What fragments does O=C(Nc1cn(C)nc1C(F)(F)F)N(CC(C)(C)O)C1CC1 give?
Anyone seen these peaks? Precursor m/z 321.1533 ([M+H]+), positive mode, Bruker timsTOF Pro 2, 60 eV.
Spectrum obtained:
70.067 = 0.809 C4H8N+ / 78.043 = 0.360 / 82.066 = 0.874 C5H8N+ / 96.080 = 0.448 C6H10N+ / 103.029 = 0.393 / 112.112 = 1.000 C7H14N+ / 117.027 = 0.431 / 172.040 = 0.491
CCS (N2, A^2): 168.2
